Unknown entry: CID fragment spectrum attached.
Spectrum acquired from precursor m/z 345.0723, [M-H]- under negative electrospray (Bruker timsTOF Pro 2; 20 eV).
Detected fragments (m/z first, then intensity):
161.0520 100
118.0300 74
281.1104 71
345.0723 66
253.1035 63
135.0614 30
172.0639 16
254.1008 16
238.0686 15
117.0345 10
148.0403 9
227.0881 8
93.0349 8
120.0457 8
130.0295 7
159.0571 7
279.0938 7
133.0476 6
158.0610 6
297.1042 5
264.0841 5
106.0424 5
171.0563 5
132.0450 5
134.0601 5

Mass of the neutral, [M-H]- basis: 345.0723 + 1.0073 = 346.0796 Da
Neutral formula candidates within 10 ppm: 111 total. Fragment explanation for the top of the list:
C14H16F2N2O4S -0.9 ppm, 100%
C8H17F2N6O3PS +2.1 ppm, 97%
C17H15FN2O3S +2.4 ppm, 100%
Coverage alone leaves C17H15FN2O3S and C14H16F2N2O4S tied. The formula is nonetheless C17H15FN2O3S (+2.4 ppm, RDBE 11).
Taking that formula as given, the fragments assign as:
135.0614 C9H8F-, loss of C8H6N2O3S
130.0295 C8H4NO-, loss of C9H10FNO2S
120.0457 C7H6NO-, loss of C10H8FNO2S
118.0300 C7H4NO-, loss of C10H10FNO2S
117.0345 C8H5O-, loss of C9H9FN2O2S
Substructure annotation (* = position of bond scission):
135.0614 *C1CC1c1ccc(F)cc1
130.0295 *Cc1noc2ccccc12
120.0457 *c1noc2ccccc12
118.0300 *c1noc2ccccc12
Top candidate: 1-(1,2-benzoxazol-3-yl)-N-[(1R,2S)-2-(4-fluorophenyl)cyclopropyl]methanesulfonamide, C17H15FN2O3S, SMILES O=S(=O)(Cc1noc2ccccc12)NC1CC1c1ccc(F)cc1
